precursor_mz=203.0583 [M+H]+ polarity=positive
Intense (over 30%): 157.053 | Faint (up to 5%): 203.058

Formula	C8H11ClN2O2
Fragments	157.053 C7H10ClN2+
Rdbe	4
Groups	carboxylic acid; pyrazole; aryl chloride
Smiles	Cc1nn(C(C)C(=O)O)c(C)c1Cl
Instrument	Orbitrap ID-X
Collision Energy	30% (normalized)
